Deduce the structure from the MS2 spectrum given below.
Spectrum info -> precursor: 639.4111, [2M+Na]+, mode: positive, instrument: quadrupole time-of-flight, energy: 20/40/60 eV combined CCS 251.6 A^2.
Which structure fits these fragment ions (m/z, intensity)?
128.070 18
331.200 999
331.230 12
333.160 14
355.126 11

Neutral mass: 308.2100
Main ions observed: 331.200 C17H28N2NaO3+
m/z 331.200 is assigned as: C17H28N2NaO3+
Write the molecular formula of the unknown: C17H28N2O3
Notes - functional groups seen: alcohol; methoxy; urea; benzene ring
Top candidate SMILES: COCC(O)CNC(=O)NC(c1ccccc1C)C(C)(C)C
Substance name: 1-[2,2-dimethyl-1-(2-methylphenyl)propyl]-3-(2-hydroxy-3-methoxypropyl)urea
